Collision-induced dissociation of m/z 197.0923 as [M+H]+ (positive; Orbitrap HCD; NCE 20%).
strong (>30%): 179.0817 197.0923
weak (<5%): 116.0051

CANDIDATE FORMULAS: C9H12N2O3 (+1.2 ppm), C7H14F2N2S (+2.3 ppm), C6H13FN2O4 (-4.6 ppm)
FORMULA: C9H12N2O3
FRAGMENTS: 179.0817 C9H11N2O2+
NEUTRAL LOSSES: H2O (water) to 179.0817
SMILES: Cn1nc(C(=O)O)cc1C1CCCO1
